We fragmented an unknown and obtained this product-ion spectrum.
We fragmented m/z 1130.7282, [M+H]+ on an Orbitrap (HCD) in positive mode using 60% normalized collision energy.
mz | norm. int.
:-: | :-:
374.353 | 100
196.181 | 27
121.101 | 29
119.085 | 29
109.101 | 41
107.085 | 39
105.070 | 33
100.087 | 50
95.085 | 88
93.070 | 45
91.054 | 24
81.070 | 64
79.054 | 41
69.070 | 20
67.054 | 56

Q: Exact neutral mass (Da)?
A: 1129.7237
Q: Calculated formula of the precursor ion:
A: C58H104N3O18+
Q: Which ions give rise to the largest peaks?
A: 196.181 C11H22N3+; 100.087 C4H10N3+; 69.070 C5H9+
Q: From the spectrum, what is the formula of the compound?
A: C58H103N3O18
Q: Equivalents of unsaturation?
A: 9
Q: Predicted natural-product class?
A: Polyketides / Macrolides
Q: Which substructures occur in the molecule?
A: carboxylic acid, ester, lactone, alcohol, guanidine
Q: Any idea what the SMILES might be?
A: CC1C(O)CC(O)CC(OC(=O)CC(=O)O)CC2CC(O)C(O)C(O)(CC(O)C(C)CCC(O)C(C)C(O)CC(O)C(C)C=CC(O)C(C)C(=O)OC(C(C)CC(C)=CCCCCCNC(N)=NC)C(C)CCC=C(C)C1O)O2
Q: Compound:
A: Guanidylfungin A
Q: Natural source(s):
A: Streptomyces hygroscopicus
